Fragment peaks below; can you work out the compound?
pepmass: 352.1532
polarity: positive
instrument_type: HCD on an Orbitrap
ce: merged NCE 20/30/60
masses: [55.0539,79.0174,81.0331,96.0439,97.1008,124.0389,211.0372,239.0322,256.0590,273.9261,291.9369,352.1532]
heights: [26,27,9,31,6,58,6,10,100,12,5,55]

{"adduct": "[M+H]+", "fragments": "256.0590 C9H10F4NO3+, 239.0322 C9H7F4O3+, 124.0389 C6H6NO2+, 97.1008 C7H13+, 96.0439 C5H6NO+, 81.0331 C5H5O+, 79.0174 C5H3O+, 55.0539 C4H7+", "formula": "C16H21F4NO3", "groups": "amide, furan", "smiles": "O=C(NC1CCCCCC1)c1ccc(COCC(F)(F)C(F)F)o1"}
